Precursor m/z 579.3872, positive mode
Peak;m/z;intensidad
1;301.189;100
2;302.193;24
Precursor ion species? [2M+Na]+. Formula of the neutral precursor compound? C16H26N2O2. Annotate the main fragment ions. 301.189 C16H26N2NaO2+. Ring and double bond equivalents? 5. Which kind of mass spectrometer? Bruker timsTOF Pro 2. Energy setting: 20 eV. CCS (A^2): 249.5.
